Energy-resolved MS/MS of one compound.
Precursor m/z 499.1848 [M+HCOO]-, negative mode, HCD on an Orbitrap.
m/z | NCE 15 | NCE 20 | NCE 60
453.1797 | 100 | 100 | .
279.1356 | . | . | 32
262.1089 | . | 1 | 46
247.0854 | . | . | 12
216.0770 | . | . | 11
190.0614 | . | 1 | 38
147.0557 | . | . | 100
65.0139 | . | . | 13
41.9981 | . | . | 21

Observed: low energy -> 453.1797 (C24H21N8O2-) base peak; high energy -> 147.0557 (C8H7N2O-) base peak.
Q: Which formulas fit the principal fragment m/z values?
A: 453.1797 C24H21N8O2-; 216.0770 C11H10N3O2-; 190.0614 C9H8N3O2-; 147.0557 C8H7N2O-; 41.9981 CNO-
Q: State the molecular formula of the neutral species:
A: C24H22N8O2
Q: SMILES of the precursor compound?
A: N(CCC1CN(c2ncnc3[nH]ncc23)c2ccccc21)C(=O)c1ccc2[nH]c(=O)n(C)c2c1
